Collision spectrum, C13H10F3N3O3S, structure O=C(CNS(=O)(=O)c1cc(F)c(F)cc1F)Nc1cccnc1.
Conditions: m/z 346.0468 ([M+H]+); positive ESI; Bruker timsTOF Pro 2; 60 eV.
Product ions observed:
68.050|2.2
78.035|8.4
79.042|3.3
80.050|3.2
81.014|3.3
93.045|3.5
94.029|2.5
94.053|7.0
95.061|27.8
105.045|2.2
107.061|14.3
119.011|9.2
121.040|100.0
131.011|18.3
147.006|11.2
159.017|4.7
194.973|4.0
